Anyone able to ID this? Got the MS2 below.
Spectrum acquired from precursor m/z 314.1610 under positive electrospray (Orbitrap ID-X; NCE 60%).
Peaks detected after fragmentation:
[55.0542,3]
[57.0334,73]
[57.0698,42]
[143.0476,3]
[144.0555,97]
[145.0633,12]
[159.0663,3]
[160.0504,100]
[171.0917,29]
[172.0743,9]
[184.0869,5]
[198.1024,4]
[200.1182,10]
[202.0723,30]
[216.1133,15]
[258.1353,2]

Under [M+H]+, neutral M equals 314.1610 - 1.0073 = 313.1537 Da.
Of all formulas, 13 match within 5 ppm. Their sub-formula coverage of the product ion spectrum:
C12H24FNO7 +0.1 ppm, 34%
C16H19N5O2 -0.5 ppm, 99%
C8H21ClFN9O -1.4 ppm, 38%
C11H19F4N5O +3.7 ppm, 40%
C13H20FN5O3 -4.1 ppm, 30%
Preferred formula C16H19N5O2 -- -0.5 ppm, RDBE 10, strongest fragment support.
The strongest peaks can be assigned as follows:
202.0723 C9H8N5O+, loss of C7H12O
172.0743 C9H8N4+, loss of C7H12NO2
171.0917 C11H11N2+, loss of C5H9N3O2
159.0663 C8H7N4+, loss of C8H13NO2
57.0698 C4H9+, loss of C12H11N5O2; butyl cation
57.0334 C3H5O+, loss of C13H15N5O
Interpreted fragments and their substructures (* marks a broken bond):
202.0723 *Nc1nonc1-c1nc2ccccc2n1*
171.0917 *c1nc2ccccc2n1CC(C)C
57.0698 *CC(C)C
57.0334 *C(=O)CC
Candidate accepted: CCC(=O)Nc1nonc1-c1nc2ccccc2n1CC(C)C, C16H19N5O2.
Some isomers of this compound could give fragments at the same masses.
